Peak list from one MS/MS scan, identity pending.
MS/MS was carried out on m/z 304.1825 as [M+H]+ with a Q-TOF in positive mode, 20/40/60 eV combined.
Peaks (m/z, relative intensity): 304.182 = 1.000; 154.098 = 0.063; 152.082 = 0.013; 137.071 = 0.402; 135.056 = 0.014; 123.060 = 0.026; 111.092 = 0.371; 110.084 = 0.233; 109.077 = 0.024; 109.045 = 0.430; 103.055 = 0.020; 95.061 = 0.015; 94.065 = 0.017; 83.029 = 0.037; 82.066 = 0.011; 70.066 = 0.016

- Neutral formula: C17H22FN3O
- SMILES: Cc1nn(C)c(C)c1C(=O)NCC(C)(C)c1ccccc1F
